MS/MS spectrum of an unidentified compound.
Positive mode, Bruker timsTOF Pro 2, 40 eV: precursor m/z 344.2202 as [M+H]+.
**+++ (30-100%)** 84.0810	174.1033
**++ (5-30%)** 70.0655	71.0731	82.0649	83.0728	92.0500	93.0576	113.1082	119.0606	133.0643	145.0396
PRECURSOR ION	C17H26N7O+
DIAGNOSTIC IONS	84.0810 = tetrahydropyridinium (piperidine type)
FORMULA	C17H25N7O
RDBE	9
SMILES	C(CC)(Nc1nnnn1-c1ccccc1)C(=O)N1CCCC(NC)C1
NAME	1-[3-(methylamino)piperidin-1-yl]-2-[(1-phenyl-1H-1,2,3,4-tetrazol-5-yl)amino]butan-1-one
